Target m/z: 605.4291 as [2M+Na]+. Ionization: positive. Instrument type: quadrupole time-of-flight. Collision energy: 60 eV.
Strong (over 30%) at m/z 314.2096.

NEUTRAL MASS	291.2198
FORMULA	C18H29NO2
FRAGMENTS	314.2096 C18H29NNaO2+
